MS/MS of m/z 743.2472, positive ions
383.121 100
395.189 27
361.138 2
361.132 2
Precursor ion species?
[2M+Na]+
Monoisotopic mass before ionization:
360.1297
Deduce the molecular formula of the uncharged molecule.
C16H19F3N2O4
MS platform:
Bruker timsTOF Pro 2
Energy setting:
20 eV
Collision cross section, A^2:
248.4
